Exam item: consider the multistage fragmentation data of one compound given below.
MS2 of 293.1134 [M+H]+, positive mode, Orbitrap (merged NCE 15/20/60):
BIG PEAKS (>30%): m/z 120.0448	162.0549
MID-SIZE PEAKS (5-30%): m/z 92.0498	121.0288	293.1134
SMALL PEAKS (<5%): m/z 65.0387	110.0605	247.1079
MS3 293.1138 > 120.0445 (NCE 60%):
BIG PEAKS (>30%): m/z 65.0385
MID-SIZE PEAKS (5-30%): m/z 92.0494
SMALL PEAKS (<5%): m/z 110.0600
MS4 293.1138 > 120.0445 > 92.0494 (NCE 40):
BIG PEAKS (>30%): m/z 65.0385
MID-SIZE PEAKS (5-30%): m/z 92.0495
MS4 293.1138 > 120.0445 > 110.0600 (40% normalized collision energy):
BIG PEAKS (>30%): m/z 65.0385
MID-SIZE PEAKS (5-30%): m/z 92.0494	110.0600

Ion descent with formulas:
C14H17N2O5+ -(C7H11NO4)-> C7H6NO+ -(CO)-> C6H6N+
What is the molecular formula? C14H16N2O5
Inferred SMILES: CC(=O)Nc1ccc(C(=O)N2CCOC(C(=O)O)C2)cc1
